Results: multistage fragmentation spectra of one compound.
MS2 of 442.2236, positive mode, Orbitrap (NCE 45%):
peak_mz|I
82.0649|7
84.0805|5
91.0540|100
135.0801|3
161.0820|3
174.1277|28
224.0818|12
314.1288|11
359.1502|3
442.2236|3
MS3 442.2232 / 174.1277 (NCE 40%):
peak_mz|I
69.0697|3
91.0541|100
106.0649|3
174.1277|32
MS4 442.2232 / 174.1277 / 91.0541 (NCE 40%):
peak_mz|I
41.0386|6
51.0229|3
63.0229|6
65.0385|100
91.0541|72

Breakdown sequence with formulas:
C26H28N5O2+, minus C14H12N4O2 gives C12H16N+, minus C5H9N gives C7H7+
Adduct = [M+H]+
Formula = C26H27N5O2
Name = N-(1-BENZYLPIPERIDIN-4-YL)-2-{2-OXO-3-PHENYL-1H,2H,3H-IMIDAZO[4,5-B]PYRIDIN-1-YL}ACETAMIDE
Smiles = O=C(Cn1c(=O)n(-c2ccccc2)c2ncccc21)NC1CCN(Cc2ccccc2)CC1
